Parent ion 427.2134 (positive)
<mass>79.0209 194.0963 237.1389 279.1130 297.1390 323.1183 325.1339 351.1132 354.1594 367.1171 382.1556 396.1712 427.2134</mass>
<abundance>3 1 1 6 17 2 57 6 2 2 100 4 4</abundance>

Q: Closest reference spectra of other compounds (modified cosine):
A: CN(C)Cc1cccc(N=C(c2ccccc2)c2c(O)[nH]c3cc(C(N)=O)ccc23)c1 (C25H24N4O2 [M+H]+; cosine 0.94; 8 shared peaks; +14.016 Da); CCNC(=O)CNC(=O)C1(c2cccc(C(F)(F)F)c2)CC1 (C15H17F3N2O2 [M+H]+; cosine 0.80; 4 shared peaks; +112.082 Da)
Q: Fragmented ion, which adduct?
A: [M+H]+
Q: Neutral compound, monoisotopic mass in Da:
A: 426.2056
Q: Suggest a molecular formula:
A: C26H26N4O2
Q: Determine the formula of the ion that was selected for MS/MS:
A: C26H27N4O2+
Q: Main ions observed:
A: 396.1712 C25H22N3O2+; 382.1556 C24H20N3O2+; 351.1132 C23H15N2O2+; 325.1339 C22H17N2O+; 297.1390 C21H17N2+
Q: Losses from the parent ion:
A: CH5N (methylamine) to 396.1712; C2H7N (dimethylamine or ethylamine) to 382.1556
Q: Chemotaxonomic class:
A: Organoheterocyclic compounds > Indoles and derivatives > Indolecarboxylic acids and derivatives
Q: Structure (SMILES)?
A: CNC(=O)c1ccc2c(C(=Nc3cccc(CN(C)C)c3)c3ccccc3)c(O)[nH]c2c1
Q: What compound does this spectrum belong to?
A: MEK inhibitor
Q: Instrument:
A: Orbitrap ID-X
Q: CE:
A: NCE 30
